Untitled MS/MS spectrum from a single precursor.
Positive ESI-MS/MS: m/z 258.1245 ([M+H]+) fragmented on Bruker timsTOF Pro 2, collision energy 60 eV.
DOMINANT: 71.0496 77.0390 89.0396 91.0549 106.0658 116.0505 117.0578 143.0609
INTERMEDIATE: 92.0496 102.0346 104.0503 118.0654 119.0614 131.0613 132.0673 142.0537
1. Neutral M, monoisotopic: 257.1164
2. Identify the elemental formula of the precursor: C14H16N3O2+
3. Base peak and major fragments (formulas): 143.0609 C9H7N2+; 142.0537 C9H6N2+; 77.0390 C6H5+; 71.0496 C4H7O+
4. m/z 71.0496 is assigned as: C4H7O+
5. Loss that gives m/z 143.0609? C5H9NO2
6. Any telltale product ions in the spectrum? 77.0390 = phenyl
7. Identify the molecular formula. C14H15N3O2
8. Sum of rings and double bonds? 9
9. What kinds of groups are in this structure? amide, benzene ring, pyrazole
10. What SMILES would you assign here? O=C(Nc1ccn(-c2ccccc2)n1)C1CCCO1
